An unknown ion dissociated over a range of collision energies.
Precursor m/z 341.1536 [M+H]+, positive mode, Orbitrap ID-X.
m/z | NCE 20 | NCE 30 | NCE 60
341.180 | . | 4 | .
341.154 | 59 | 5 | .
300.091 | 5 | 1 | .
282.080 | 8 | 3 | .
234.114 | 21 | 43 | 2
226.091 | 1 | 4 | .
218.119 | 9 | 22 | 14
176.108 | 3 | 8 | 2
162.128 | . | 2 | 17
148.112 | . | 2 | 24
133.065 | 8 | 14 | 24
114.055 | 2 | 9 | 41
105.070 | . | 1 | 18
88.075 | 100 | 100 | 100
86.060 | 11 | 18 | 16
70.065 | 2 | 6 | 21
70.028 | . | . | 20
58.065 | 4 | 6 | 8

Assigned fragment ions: 218.119 C13H16NO2+, 162.128 C11H16N+, 148.112 C10H14N+, 133.065 C9H9O+, 114.055 C5H8NO2+, 105.070 C8H9+, 88.075 C4H10NO+, 86.060 C4H8NO+. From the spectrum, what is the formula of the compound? C16H24N2O4S. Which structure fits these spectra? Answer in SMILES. CCCNS(=O)(=O)c1ccc(CCC(=O)N2CCOCC2)cc1.
